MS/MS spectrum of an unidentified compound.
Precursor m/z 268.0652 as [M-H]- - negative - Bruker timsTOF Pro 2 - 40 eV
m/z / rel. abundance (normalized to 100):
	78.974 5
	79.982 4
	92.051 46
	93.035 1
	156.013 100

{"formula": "C12H15NO4S", "smiles": "O=C(O)CC1(NS(=O)(=O)c2ccccc2)CCC1", "name": "2-(1-benzenesulfonamidocyclobutyl)acetic acid"}
